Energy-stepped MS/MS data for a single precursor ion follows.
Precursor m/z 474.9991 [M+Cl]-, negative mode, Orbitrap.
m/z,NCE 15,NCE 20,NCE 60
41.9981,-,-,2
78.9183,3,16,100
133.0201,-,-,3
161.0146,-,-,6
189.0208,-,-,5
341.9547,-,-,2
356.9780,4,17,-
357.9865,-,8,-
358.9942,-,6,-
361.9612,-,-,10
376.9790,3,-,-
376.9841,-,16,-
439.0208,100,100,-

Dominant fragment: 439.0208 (C17H14BrF2N4O3-) at low energy, 78.9183 (Br-) at high energy.
Q: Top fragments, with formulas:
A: 439.0208 C17H14BrF2N4O3-, 78.9183 Br-
Q: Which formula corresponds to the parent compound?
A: C17H15BrF2N4O3
Q: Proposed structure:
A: Cn1cnc2c(F)c(Nc3ccc(Br)cc3F)c(C(=O)NOCCO)cc21
Q: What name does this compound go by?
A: Binimetinib
